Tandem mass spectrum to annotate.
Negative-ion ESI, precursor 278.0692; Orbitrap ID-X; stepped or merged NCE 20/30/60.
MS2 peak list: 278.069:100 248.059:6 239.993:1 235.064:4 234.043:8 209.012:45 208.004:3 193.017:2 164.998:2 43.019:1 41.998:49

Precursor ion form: [M-H]-
Peak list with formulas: 248.059 C12H11ClN3O-; 234.043 C11H9ClN3O-; 41.998 CNO-
What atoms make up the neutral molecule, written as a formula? C13H14ClN3O2
What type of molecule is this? Halobenzenes
Which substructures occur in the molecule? urea; benzene ring; morpholine; aryl chloride
What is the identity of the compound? Imepitoin
Write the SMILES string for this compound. N1(C2=NC(=O)N(c3ccc(Cl)cc3)C2)CCOCC1
